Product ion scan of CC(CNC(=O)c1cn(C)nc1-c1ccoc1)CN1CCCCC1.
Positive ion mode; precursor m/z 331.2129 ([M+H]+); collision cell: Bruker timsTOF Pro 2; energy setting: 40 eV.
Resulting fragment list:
246.124 195 C13H16N3O2+
204.078 41 C10H10N3O2+
175.051 999 C9H7N2O2+
147.056 79 C8H7N2O+
Collision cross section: 180.0
